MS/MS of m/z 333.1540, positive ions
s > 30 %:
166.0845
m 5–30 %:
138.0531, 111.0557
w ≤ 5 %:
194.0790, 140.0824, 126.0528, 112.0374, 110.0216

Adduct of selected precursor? [M+H]+
Best-fit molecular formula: C14H19F3N4O2
Tentative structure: O=C(NCc1nnc(C2CC2)o1)C1CCCN(CC(F)(F)F)C1
Instrument: Bruker timsTOF Pro 2
Which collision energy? 40 eV
CCS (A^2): 171.7
